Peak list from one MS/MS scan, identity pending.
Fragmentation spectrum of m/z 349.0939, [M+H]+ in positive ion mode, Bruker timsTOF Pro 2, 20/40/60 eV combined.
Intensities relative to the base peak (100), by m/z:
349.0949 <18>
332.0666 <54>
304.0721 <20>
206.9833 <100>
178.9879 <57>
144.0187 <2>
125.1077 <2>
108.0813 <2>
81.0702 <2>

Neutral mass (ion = [M+H]+): 349.0939 - 1.0073 = 348.0866 Da.
formula_candidates=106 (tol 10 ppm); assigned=C15H16ClF3N2O2; error=+4.0 ppm; rdbe=7
Identify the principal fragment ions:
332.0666 C15H14ClF3NO2+, loss of ammonia (H3N)
304.0721 C14H14ClF3NO+, loss of formamide (or NH3 + CO) (CH3NO)
206.9833 C8H3ClF3O+, loss of C7H14N2O
178.9879 C7H3ClF3+, loss of C8H14N2O2
Candidate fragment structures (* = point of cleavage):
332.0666 *C(=O)C1CCC(C)N(C(=O)c2cc(Cl)cc(C(F)(F)F)c2)C1
304.0721 *C1CCC(C)N(C(=O)c2cc(Cl)cc(C(F)(F)F)c2)C1
206.9833 *C(=O)c1cc(Cl)cc(C(F)(F)F)c1
178.9879 *c1cc(Cl)cc(C(F)(F)F)c1
Taken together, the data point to CC1CCC(C(N)=O)CN1C(=O)c1cc(Cl)cc(C(F)(F)F)c1 (C15H16ClF3N2O2).
